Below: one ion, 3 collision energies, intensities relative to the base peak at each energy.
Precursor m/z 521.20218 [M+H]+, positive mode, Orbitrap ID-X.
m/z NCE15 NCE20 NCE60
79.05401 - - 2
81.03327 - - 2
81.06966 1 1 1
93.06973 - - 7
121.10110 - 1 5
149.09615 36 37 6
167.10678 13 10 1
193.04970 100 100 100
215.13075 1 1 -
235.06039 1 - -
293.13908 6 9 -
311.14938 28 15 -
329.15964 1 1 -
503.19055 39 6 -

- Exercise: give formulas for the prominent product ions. 503.19055 C26H31O10+; 311.14938 C16H23O6+; 193.04970 C10H9O4+; 167.10678 C10H15O2+; 149.09615 C10H13O+
- Molecular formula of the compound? C26H32O11
- What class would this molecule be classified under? Saccharolipids
- Natural-product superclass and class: Polyketides; Chromanes
- What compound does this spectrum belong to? cypellocarpin C
- Identify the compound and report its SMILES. Cc1cc(=O)c2c(O)cc(OC3OC(COC(=O)C4=CCC(C(C)(C)O)CC4)C(O)C(O)C3O)cc2o1
